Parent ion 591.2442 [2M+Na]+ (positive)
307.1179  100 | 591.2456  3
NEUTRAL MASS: 284.1273
FORMULA: C15H16N4O2
PRECURSOR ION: C30H32N8NaO4+
INSTRUMENT: Bruker timsTOF Pro 2
COLLISION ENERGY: 20/40/60 eV combined
CCS: 231.7
